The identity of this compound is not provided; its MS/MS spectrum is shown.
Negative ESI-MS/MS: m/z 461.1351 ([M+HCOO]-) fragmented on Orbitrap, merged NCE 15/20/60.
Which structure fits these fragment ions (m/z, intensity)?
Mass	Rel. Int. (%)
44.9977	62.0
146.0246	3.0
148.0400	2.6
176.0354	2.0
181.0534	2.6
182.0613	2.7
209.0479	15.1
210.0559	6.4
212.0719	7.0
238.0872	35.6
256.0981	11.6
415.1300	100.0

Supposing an [M+HCOO]- ion, M works out to 461.1351 - 44.9982 = 416.1369 Da.
A 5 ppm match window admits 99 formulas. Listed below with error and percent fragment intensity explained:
C14H18F2N8O5 +0.2 ppm, 100%
C24H20N2O5 -0.8 ppm, 100%
C19H21ClN6O3 +1.3 ppm, 100%
Tie-break: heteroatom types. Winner C24H20N2O5 (-0.8 ppm, RDBE 16); runner-up C14H18F2N8O5 needs more element kinds.
Explaining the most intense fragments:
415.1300 C24H19N2O5-, loss of formic acid from the adduct (CH2O2)
256.0981 C15H14NO3-, loss of C10H7NO4
238.0872 C15H12NO2-, loss of C10H9NO5
212.0719 C13H10NO2-, loss of C12H11NO5
210.0559 C13H8NO2-, loss of C12H13NO5
209.0479 C13H7NO2-, loss of C12H14NO5
44.9977 CHO2-, loss of C24H20N2O5
Substructure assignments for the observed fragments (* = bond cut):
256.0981 *c1ccc(C(=O)NCc2ccc3c(c2)OCO3)cc1*
238.0872 *c1ccc2c(c1)N(CC)C(=O)c1ccccc1O2
212.0719 *c1ccc2c(c1)N(*)C(=O)c1ccccc1O2
210.0559 *c1ccc2c(c1)N(*)C(=O)c1ccccc1O2
Matched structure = N-(1,3-BENZODIOXOL-5-YLMETHYL)-10-ETHYL-11-OXO-10,11-DIHYDRODIBENZO[B,F][1,4]OXAZEPINE-8-CARBOXAMIDE, C24H20N2O5, c1cc(CNC(=O)c2ccc3c(c2)N(CC)C(=O)c2ccccc2O3)cc2c1OCO2
